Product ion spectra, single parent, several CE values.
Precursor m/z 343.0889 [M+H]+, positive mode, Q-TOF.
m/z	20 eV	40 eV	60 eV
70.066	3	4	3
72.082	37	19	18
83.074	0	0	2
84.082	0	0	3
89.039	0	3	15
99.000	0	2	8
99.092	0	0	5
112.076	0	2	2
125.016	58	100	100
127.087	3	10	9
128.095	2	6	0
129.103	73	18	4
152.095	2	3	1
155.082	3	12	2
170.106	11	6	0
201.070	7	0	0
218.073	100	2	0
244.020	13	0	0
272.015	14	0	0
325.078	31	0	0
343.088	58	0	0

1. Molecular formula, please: C15H19ClN2O3S
2. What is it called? 2-[(2-chlorophenyl)methanesulfinyl]-N-[2-oxo-2-(pyrrolidin-1-yl)ethyl]acetamide
3. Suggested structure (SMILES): O=C(CNC(=O)CS(=O)Cc1ccccc1Cl)N1CCCC1
